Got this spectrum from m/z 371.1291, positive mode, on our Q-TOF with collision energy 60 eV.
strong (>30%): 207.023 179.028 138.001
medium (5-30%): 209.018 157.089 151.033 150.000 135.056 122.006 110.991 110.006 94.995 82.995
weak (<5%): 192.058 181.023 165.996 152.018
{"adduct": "[M+H]+", "formula": "C17H18N6O2S", "smiles": "Cc1c(C(=O)N2CCN(c3cnccn3)CC2)sc2ncn(C)c(=O)c12"}
